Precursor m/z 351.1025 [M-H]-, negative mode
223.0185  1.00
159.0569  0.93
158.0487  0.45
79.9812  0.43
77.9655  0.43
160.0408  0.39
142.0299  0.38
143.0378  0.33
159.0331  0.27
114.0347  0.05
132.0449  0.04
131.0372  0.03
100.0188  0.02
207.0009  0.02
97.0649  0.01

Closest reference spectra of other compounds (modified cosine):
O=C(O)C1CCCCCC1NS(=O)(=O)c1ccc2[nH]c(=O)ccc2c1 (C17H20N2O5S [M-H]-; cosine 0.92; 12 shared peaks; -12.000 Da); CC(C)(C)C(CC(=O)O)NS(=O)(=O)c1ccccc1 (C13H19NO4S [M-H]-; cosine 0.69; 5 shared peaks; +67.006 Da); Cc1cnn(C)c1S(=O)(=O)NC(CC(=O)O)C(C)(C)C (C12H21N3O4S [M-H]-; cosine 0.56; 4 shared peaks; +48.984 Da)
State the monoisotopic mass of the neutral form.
352.1093
What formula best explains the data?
C16H20N2O5S
Exercise: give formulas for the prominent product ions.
223.0185 C9H7N2O3S-; 142.0299 C9H4NO-; 114.0347 C8H4N-; 79.9812 H2NO2S-; 77.9655 NO2S-
Annotated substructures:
carboxylic acid; sulfonamide; benzene ring; pyridine
Translate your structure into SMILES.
CC(C)CC(CNS(=O)(=O)c1ccc2[nH]c(=O)ccc2c1)C(=O)O
Instrument:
Bruker timsTOF Pro 2
Which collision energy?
60 eV
Collision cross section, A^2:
182.8
